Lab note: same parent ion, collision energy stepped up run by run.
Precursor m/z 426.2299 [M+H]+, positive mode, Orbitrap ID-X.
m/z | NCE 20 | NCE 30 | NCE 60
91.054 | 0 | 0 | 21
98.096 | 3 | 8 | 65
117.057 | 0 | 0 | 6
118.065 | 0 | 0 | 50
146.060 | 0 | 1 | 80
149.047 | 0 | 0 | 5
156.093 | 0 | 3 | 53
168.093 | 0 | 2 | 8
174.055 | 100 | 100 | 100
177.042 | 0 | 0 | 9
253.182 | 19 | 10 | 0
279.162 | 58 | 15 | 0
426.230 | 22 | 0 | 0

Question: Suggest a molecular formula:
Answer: C23H28FN5O2
Question: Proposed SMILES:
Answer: CCc1ncnc(N(C)CC2CCN(C(=O)c3[nH]c4ccccc4c3OC)CC2)c1F
